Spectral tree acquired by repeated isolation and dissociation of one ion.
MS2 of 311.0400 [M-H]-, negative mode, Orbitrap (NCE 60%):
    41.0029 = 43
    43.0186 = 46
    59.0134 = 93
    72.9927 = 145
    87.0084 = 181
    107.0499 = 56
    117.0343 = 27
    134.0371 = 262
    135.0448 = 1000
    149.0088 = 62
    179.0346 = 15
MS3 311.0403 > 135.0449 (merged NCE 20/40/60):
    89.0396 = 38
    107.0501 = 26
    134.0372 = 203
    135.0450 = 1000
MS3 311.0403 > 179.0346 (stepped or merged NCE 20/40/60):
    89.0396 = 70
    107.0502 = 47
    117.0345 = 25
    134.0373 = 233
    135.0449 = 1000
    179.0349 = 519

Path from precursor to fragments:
C13H11O9- -(C5H4O7)-> C8H7O2-
C13H11O9- -(C4H4O5)-> C9H7O4-
Q: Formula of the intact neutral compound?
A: C13H12O9
Q: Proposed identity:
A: caftaric acid
Q: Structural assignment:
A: O(C(=O)C=Cc1ccc(O)c(O)c1)C(C(=O)O)C(O)C(=O)O
